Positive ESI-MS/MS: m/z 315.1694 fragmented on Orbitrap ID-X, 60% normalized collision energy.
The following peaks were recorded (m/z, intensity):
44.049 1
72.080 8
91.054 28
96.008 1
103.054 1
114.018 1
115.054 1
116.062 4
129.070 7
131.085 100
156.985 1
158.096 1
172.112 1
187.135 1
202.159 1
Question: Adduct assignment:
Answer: [M+H]+
Question: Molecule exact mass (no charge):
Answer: 314.1630
Question: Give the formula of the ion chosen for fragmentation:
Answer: C18H23N2O3+
Question: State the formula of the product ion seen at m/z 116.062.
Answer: C9H8+
Question: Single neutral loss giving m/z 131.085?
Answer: C8H12N2O3
Question: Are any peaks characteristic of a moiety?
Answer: 91.054 = benzyl/tropylium
Question: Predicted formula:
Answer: C18H22N2O3
Question: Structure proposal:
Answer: CCCN(Cc1nc(C(=O)O)co1)C1CCc2ccccc2C1
